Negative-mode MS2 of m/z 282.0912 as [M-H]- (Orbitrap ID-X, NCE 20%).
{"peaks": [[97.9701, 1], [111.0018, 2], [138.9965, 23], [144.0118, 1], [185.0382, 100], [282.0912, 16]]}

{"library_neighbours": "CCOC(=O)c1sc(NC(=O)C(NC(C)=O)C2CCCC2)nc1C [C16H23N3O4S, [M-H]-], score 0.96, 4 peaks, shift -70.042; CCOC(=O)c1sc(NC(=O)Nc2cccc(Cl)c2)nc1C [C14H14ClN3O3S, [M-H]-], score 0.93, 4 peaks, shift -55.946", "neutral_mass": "283.0991", "formula": "C12H17N3O3S", "smiles": "CCOC(=O)c1sc(NC(=O)NCC2CC2)nc1C"}
